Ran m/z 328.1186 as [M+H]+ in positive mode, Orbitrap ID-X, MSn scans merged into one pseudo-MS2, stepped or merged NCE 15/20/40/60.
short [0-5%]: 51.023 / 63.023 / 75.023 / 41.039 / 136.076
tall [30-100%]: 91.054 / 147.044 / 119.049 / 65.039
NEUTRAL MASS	327.1107
FORMULA	C18H17NO5
NAME	(2S)-3-(4-hydroxyphenyl)-2-[3-(4-hydroxyphenyl)prop-2-enamido]propanoic acid
SMILES	O=C(C=Cc1ccc(O)cc1)NC(Cc1ccc(O)cc1)C(=O)O
REPORTED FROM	Theobroma cacao, Allium atroviolaceum
